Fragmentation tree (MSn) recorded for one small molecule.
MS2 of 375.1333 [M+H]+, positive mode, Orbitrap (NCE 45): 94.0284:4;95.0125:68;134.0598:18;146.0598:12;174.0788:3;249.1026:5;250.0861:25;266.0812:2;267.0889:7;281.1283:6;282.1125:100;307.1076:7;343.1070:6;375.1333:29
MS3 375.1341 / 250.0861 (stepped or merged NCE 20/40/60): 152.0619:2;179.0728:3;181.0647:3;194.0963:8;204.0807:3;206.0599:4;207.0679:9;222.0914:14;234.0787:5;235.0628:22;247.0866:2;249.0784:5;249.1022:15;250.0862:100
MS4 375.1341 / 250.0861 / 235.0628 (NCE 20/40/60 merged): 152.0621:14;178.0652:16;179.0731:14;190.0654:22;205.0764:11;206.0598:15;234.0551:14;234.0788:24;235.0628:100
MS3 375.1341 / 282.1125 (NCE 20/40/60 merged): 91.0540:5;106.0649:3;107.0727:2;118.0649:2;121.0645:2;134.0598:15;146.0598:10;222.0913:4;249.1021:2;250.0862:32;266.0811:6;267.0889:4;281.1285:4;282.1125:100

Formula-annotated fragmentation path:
C22H19N2O4+, minus C6H7NO2 gives C16H12NO2+, minus CH3 gives C15H9NO2+
formula: C22H18N2O4
smiles: COc1ccccc1-c1c(NC(=O)c2ccco2)n(C)c2ccccc2c1=O
